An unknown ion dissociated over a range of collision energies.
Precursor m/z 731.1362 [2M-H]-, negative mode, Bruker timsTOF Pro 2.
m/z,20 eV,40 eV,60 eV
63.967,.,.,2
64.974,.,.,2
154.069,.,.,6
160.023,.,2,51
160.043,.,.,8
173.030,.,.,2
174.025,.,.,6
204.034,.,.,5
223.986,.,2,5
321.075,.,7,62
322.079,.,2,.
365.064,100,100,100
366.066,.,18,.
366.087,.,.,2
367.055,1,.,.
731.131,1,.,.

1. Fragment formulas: 365.064 C16H17N2O4S2-, 160.023 C9H6NS-
2. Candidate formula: C16H18N2O4S2
3. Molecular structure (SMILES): O=C(O)CC1CCCN(S(=O)(=O)c2csc(-c3ccccc3)n2)C1
